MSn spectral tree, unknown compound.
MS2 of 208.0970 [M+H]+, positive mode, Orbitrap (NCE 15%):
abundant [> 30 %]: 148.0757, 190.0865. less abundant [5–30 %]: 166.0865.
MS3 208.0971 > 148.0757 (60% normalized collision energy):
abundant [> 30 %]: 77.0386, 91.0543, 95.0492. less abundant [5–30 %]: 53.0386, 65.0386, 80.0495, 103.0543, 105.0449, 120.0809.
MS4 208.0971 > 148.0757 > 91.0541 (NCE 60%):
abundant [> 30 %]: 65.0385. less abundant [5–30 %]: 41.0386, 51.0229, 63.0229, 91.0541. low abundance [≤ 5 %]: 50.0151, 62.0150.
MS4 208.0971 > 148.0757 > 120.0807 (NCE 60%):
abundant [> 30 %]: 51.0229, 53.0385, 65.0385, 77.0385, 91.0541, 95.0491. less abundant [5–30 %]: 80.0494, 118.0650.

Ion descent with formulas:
C11H14NO3+ -(C2H4O2)-> C9H10NO+ -(C2H3NO)-> C7H7+
C11H14NO3+ -(C2H4O2)-> C9H10NO+ -(CO)-> C8H10N+
Question: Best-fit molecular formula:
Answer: C11H13NO3
Question: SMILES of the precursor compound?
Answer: CC(=O)Nc1c(C)cc(C)cc1C(=O)O
